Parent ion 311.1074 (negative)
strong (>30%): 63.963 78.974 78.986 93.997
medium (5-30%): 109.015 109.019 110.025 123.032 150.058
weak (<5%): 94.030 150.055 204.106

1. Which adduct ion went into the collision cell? [M-H]-
2. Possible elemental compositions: C14H20N2O4S (+1.0 ppm), C12H19F3N2O2S (+8.8 ppm), C11H24N2O4S2 (-9.8 ppm); 51 CHNOPSFCl formulas within 10 ppm
3. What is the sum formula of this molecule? C14H20N2O4S
4. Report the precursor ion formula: C14H19N2O4S-
5. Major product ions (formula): 123.032 C6H5NO2-; 110.025 C5H4NO2-; 109.019 C2H7NO2S-; 109.015 C5H3NO2-; 93.997 CH4NO2S-; 78.986 CH3O2S-; 78.974 HNO2S-; 63.963 O2S-
6. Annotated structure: CS(=O)(=O)NCc1ccc(C(=O)NCC2CC=CCC2)o1
7. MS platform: Bruker timsTOF Pro 2
8. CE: 60 eV
9. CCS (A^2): 174.5
